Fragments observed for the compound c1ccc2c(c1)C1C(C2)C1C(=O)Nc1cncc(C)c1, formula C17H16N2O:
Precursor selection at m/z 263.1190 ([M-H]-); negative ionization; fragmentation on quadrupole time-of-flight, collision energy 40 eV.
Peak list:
• 155.0494 <0.04> C11H7O-
• 129.0701 <0.47> C10H9-
• 128.0639 <0.03> C10H8-
• 127.0552 <0.08> C10H7-
• 114.0490 <0.02> C9H6-
• 107.0607 <1.00> C6H7N2-
